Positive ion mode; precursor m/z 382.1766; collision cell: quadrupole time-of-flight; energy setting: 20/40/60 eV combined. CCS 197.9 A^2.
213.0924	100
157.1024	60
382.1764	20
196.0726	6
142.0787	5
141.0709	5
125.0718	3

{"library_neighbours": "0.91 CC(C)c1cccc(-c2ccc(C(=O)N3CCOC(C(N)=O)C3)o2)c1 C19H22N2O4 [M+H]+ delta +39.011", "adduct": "[M+H]+", "formula": "C21H23N3O4", "name": "7-{5-[3-(propan-2-yl)phenyl]furan-2-carbonyl}-1,3,7-triazaspiro[4.5]decane-2,4-dione", "smiles": "CC(C)c1cccc(-c2ccc(C(=O)N3CCCC4(C3)NC(=O)NC4=O)o2)c1"}
